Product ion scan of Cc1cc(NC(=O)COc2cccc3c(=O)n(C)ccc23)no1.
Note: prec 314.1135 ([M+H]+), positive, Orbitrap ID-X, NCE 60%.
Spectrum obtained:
# abundant
175.0628 [C10H9NO2+] / 145.0282 [C9H5O2+] / 174.0550 [C10H8NO2+] / 176.0706 [C10H10NO2+] / 147.0677 [C9H9NO+] / 159.0677 [C10H9NO+] / 98.0472 [C4H6N2O+] / 91.0540 / 111.0550 [C5H7N2O+] / 146.0599 [C9H8NO+] / 188.0706 [C11H10NO2+]
# less abundant
125.0343 [C5H5N2O2+] / 145.0398 / 99.0551 [C4H7N2O+] / 54.0337 [C3H4N+] / 118.0649 [C8H8N+] / 160.0756 [C10H10NO+] / 135.0437 / 68.0493
